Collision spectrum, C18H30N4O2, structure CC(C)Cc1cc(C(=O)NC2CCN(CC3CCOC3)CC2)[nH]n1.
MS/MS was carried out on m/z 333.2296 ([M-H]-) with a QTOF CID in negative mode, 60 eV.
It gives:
<mz>81.0467 107.0627 123.0927 82.0665 66.0352 192.1243 123.0888 80.0522</mz>
<rel>999 303 199 60 48 40 34 30</rel>
Collision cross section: 201.7
